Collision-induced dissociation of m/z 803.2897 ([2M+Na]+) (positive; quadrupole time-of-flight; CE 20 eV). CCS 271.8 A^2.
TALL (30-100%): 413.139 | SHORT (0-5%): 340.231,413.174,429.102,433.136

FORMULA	C19H20F2N4O3
